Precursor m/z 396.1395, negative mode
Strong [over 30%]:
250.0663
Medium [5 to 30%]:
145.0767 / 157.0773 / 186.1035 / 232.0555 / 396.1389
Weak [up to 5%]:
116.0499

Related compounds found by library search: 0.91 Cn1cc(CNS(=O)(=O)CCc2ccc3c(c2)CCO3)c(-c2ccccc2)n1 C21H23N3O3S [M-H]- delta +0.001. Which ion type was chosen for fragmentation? [M-H]-. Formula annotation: C21H23N3O3S. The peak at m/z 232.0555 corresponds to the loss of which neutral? C10H12O2. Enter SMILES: Cc1nn(-c2ccccc2)cc1CNS(=O)(=O)CCc1ccc2c(c1)CCO2. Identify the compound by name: 2-(2,3-dihydro-1-benzofuran-5-yl)-N-[(3-methyl-1-phenyl-1H-pyrazol-4-yl)methyl]ethane-1-sulfonamide. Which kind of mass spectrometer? Bruker timsTOF Pro 2. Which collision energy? 20/40/60 eV combined. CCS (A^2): 199.2.
